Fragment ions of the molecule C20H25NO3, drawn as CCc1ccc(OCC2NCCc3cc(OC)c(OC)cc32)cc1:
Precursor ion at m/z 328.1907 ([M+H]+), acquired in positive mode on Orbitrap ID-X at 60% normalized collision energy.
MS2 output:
strong (>30%): 190.0984 175.0988 175.0751 160.0752 158.0722 147.0800 146.0721 119.0850
medium (5-30%): 191.0937 177.0907 174.0672 159.0800
